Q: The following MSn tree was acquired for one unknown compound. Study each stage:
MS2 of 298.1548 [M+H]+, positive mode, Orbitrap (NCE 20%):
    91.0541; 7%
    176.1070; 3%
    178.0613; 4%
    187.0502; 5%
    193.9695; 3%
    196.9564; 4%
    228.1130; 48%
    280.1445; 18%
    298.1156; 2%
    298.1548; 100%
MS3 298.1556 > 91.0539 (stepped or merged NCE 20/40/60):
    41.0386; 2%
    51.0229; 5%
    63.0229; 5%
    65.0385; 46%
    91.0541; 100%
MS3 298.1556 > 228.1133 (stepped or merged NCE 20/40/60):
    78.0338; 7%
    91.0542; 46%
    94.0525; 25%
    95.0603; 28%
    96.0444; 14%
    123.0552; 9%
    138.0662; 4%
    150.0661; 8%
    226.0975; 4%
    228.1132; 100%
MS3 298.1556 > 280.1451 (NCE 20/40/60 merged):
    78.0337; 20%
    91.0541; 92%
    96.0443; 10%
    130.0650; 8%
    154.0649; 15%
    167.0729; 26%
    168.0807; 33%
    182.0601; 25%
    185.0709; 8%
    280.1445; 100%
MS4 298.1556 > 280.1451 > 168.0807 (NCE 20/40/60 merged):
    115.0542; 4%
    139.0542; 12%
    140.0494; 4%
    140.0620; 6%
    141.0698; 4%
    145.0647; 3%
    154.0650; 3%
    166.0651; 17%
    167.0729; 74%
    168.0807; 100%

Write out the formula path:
C17H20N3O2+ -(C10H13N3O2)-> C7H7+
C17H20N3O2+ -(C4H6O)-> C13H14N3O+
C17H20N3O2+ -(H2O)-> C17H18N3O+
Formula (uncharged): C17H19N3O2
Deduced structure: CC(C)C(=O)Nc1cc(C(=O)NCc2ccccc2)ccn1
